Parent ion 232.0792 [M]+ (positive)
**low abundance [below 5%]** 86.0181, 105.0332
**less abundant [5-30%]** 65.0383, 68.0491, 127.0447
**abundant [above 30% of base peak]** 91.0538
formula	C13H14NOS+
name	Alagebrium
smiles	Cc1sc[n+](CC(=O)c2ccccc2)c1C
instrument	Orbitrap ID-X
collision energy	60% (normalized)
